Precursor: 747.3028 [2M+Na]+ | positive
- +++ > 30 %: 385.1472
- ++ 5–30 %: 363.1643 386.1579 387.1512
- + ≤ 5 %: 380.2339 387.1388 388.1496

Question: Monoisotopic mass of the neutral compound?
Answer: 362.1577
Question: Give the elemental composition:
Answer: C18H23FN4OS
Question: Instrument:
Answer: Bruker timsTOF Pro 2
Question: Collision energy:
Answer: 20 eV
Question: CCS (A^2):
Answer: 270.8
